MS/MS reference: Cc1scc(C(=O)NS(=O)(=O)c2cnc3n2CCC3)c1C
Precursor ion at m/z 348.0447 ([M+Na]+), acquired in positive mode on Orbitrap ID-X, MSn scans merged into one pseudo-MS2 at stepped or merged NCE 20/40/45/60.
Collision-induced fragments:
Ion m/z | 44.9794 | 53.0386 | 57.0697 | 58.9949 | 65.0385 | 67.0542 | 111.0261 | 139.0211 | 210.0314 | 236.0110 | 348.0446
Abundance | 2 | 4 | 3 | 49 | 9 | 4 | 16 | 100 | 3 | 2 | 86
